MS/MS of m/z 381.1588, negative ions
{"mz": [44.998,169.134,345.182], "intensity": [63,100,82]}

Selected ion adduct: [M+Cl]-. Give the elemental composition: C19H26N2O4. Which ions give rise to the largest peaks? 345.182 C19H25N2O4-, 169.134 C9H17N2O-, 44.998 CHO2-. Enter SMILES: CC(C)C(=O)NC1CCCN(C(=O)CCc2ccccc2C(=O)O)C1. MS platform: Orbitrap ID-X. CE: merged NCE 20/30/60.
